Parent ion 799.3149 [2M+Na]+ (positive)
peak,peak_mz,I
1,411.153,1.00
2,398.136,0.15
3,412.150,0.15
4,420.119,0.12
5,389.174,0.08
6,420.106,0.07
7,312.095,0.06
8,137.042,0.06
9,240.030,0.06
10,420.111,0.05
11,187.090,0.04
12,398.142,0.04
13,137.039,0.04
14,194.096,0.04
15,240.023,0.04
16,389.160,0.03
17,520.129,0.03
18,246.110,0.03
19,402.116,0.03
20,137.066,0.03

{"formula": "C21H25FN2O2S", "smiles": "CSc1ccc(CN(C)C(=O)CN2CCOC(c3ccc(F)cc3)C2)cc1", "name": "2-[2-(4-fluorophenyl)morpholin-4-yl]-N-methyl-N-{[4-(methylsulfanyl)phenyl]methyl}acetamide", "instrument": "Bruker timsTOF Pro 2", "collision_energy": "20/40/60 eV combined"}
